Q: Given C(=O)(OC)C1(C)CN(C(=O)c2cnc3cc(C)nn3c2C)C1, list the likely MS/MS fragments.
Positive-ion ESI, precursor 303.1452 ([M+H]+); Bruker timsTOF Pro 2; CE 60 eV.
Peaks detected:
Peak m/z = 66.035 73.066 78.035 81.045 92.050 93.046 105.045 108.056 110.072 117.057 119.061 129.045 131.048 146.072 147.056 174.066
relative abundance = 5 3 44 5 14 9 41 17 7 3 100 4 15 46 3 22
annotation = [C4H4N+] [C4H9O+] [C5H4N+] - - - - - - - - [C8H5N2+] - [C8H8N3+] - [C9H8N3O+]
Ion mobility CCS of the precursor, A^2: 175.2
